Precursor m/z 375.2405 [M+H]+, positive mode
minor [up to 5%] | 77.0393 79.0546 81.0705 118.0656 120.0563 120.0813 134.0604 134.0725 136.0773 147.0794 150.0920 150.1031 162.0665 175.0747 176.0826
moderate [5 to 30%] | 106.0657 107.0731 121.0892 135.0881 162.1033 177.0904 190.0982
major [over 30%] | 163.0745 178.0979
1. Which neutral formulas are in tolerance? C10H31FN10O2S (-1.1 ppm), C20H30N4O3 (+3.8 ppm), C16H34F3N2O2P (+5.9 ppm); 31 CHNOPSFCl formulas within 10 ppm
2. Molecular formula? C20H30N4O3
3. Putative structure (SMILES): Cc1cc(C)c2c(OCC(=O)NCC(C)(O)C3CCCCC3)nn(C)c2n1
4. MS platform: Bruker timsTOF Pro 2
5. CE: 60 eV
